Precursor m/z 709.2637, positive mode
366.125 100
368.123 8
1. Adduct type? [2M+Na]+
2. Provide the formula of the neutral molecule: C18H21N3O2S
3. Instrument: Bruker timsTOF Pro 2
4. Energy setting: 40 eV
5. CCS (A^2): 254.7
